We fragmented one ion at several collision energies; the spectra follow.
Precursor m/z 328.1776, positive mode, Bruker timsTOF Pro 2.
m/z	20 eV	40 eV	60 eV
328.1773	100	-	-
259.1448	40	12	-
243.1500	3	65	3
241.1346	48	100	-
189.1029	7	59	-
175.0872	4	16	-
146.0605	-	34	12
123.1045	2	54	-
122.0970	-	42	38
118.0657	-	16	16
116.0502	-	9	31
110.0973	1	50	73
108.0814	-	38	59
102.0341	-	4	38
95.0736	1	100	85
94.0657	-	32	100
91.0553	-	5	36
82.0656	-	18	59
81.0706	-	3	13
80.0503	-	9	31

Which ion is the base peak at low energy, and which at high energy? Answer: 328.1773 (C17H22N5O2+) and 94.0657 (C6H8N+), respectively.
1. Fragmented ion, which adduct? [M+H]+
2. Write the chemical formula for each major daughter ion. 259.1448 C15H19N2O2+; 243.1500 C15H19N2O+; 241.1346 C15H17N2O+; 189.1029 C11H13N2O+; 175.0872 C10H11N2O+; 146.0605 C9H8NO+; 123.1045 C8H13N+; 122.0970 C8H12N+
3. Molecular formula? C17H21N5O2
4. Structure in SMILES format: N#Cc1ccc(OCCN2CCCC(O)(Cn3ccnn3)C2)cc1
